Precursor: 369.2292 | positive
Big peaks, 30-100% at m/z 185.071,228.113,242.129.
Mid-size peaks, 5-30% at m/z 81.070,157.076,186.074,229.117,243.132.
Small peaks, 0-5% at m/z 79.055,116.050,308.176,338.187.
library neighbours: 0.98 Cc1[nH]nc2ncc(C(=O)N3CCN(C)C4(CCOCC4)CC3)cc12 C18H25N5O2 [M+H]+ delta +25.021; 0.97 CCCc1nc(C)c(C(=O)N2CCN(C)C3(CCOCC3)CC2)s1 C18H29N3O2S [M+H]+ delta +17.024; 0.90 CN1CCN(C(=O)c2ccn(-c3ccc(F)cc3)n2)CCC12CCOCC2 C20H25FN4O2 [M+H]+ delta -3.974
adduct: [M+H]+
candidate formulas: C21H28N4O2 (+1.9 ppm), C14H25FN10O (+6.1 ppm), C13H29FN6O5 (+9.7 ppm); 41 CHNOPSFCl formulas within 10 ppm
formula: C21H28N4O2
fragments: 242.129 C14H16N3O+; 228.113 C13H14N3O+; 185.071 C11H9N2O+
smiles: O1CCC2(CC1)CCN(C(=O)c1ccc(-n3ccc(C)n3)cc1)CCN2C
instrument: Bruker timsTOF Pro 2
collision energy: 40 eV
ccs: 194.4
